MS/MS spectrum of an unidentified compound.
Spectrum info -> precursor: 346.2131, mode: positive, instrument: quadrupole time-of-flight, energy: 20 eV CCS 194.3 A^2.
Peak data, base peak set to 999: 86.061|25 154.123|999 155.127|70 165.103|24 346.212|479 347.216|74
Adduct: [M+H]+
Neutral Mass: 345.2052
Fragments: 154.123 C9H16NO+
Formula: C19H27N3O3
Smiles: C(=O)(Nc1ccc(C(=O)NCC)cc1)C1COCCN1CC1CCC1
